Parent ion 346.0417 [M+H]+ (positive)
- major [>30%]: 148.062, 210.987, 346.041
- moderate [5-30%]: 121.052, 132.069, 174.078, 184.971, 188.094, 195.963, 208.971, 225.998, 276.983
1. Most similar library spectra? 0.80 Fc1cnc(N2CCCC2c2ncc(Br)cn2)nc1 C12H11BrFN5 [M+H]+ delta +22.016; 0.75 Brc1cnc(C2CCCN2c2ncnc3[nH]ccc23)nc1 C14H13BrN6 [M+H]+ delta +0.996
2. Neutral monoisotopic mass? 345.0338
3. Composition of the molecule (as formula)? C13H12BrN7
4. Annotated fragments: 225.998 C8H9BrN3+, 210.987 C8H8BrN2+, 148.062 C6H6N5+
5. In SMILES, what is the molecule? Brc1cnc(C2CCCN2c2ncnc3[nH]ncc23)nc1
6. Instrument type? Bruker timsTOF Pro 2
7. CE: 40 eV
8. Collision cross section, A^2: 170.7
